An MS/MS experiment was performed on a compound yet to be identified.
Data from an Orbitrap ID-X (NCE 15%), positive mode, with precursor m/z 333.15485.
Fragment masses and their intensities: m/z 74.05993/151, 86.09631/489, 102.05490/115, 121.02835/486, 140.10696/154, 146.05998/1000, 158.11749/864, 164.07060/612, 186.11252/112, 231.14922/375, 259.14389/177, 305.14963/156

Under [M+H]+, neutral M equals 333.15485 - 1.0073 = 332.1476 Da.
The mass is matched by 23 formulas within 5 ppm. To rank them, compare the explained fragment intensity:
C16H20N4O4 -2.7 ppm, 100%
C10H21N8O3P +0.5 ppm, 93%
C14H19F3N4O2 +4.7 ppm, 91%
The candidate C16H20N4O4 wins on explained fragment intensity; error -2.7 ppm, RDBE 9.
What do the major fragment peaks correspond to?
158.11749 C8H16NO2+, loss of C8H5N3O2
140.10696 C8H14NO+, loss of C8H7N3O3
121.02835 C7H5O2+, loss of C9H16N4O2
86.09631 C5H12N+, loss of C11H9N3O4; leucine/isoleucine immonium
74.05993 C3H8NO+, loss of C13H13N3O3
Cleaved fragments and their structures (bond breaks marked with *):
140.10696 *C(CC(C)C)NC(=O)C(*)C
86.09631 *NC(*)CC(C)C
74.05993 *NC(=O)C(*)C
The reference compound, c12ccccc1nnn(C(C)C(=O)NC(CC(C)C)C(=O)O)c2=O, has the formula C16H20N4O4.
